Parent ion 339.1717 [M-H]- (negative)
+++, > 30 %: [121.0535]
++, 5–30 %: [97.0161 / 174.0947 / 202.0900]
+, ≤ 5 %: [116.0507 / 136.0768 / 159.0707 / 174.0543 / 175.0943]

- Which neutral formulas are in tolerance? C12H26ClFN6O2 (0.0 ppm), C20H24N2O3 (+0.8 ppm), C18H21FN6 (-6.5 ppm), C15H22F2N6O (-9.8 ppm); 42 CHNOPSFCl formulas within 10 ppm
- So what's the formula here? C20H24N2O3
- What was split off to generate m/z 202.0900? C8H11NO
- Index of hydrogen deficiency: 10
- Deduced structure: COc1ccc(C)cc1NC(=O)CCC(=O)NC(C)c1ccccc1
- Instrument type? Bruker timsTOF Pro 2
- Collision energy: 40 eV
- CCS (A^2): 184.4
